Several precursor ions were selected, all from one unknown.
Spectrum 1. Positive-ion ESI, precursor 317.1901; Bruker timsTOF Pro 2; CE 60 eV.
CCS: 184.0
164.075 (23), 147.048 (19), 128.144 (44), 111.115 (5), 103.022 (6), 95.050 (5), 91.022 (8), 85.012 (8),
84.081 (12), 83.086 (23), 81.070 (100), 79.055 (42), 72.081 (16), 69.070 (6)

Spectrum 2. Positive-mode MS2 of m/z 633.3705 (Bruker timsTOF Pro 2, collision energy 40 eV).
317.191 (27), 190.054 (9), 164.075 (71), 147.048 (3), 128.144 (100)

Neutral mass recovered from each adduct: 316.1828 from 317.1901 as [M+H]+; 316.1816 from 633.3705 as [2M+H]+.
Q: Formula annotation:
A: C15H28N2O3S
Q: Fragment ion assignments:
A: from the [M+H]+ precursor, 164.075 C6H14NO2S+; 128.144 C8H18N+; 83.086 C6H11+; 81.070 C6H9+; 79.055 C6H7+
Q: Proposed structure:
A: CC1CCC(NC(=O)NC2CC2CC(C)(C)C)CS1(=O)=O
